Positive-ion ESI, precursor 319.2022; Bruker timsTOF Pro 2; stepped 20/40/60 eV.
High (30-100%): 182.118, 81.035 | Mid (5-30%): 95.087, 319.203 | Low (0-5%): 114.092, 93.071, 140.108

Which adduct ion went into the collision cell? [M+H]+
What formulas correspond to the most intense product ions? 182.118 C10H16NO2+; 114.092 C6H12NO+; 95.087 C7H11+; 81.035 C5H5O+
Which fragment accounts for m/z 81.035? C5H5O+
Which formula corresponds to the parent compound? C18H26N2O3
What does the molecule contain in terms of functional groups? urea; furan
Best-matching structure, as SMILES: O=C(NC(C1CC1)C1CC1)N(Cc1ccco1)CC1CCCO1
